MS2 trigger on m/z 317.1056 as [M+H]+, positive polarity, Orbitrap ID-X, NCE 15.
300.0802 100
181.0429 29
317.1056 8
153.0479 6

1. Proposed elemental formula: C15H16N4O2S
2. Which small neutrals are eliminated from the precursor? H3N (ammonia) to 300.0802
3. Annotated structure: Cc1cc(C)nc(SCC(=O)Nc2oc(C)c(C)c2C#N)n1
